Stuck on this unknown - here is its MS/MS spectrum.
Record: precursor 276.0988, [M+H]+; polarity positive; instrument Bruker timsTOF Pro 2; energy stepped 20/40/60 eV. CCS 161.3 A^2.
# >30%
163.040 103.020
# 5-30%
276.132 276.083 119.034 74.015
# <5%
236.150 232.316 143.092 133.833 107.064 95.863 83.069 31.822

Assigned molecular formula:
C13H13N3O4
Give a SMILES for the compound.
n1oc(CNC(=O)c2ccc(C(=O)OC)cc2)nc1C
